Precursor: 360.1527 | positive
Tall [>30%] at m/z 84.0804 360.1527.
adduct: [M+H]+
formula: C16H20F3N3O3
precursor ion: C16H21F3N3O3+
fragments: 84.0804 C5H10N+
smiles: CN1CCCC1C(=O)N1CCN(C(=O)c2ccoc2C(F)(F)F)CC1
instrument: Orbitrap ID-X
collision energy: NCE 20
